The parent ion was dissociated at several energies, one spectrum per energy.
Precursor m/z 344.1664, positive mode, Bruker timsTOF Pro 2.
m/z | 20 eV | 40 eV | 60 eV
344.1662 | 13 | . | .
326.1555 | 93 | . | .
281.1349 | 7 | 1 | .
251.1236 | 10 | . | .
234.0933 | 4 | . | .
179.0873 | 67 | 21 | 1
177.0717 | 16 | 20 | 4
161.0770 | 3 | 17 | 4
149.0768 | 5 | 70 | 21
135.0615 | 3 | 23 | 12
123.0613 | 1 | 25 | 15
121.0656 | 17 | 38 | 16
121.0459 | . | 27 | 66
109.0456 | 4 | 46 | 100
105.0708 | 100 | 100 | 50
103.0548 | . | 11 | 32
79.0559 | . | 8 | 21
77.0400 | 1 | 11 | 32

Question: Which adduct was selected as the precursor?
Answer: [M+H]+
Question: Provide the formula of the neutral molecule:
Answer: C20H22FNO3
Question: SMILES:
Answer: O=C(NCc1cccc(CO)c1)C1(c2ccc(F)cc2)CCOCC1
Question: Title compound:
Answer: 4-(4-fluorophenyl)-N-{[3-(hydroxymethyl)phenyl]methyl}oxane-4-carboxamide
